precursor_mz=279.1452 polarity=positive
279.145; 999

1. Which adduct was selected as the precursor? [M+H]+
2. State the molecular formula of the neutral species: C13H18N4O3
3. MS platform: Orbitrap ID-X
4. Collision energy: 20% (normalized)
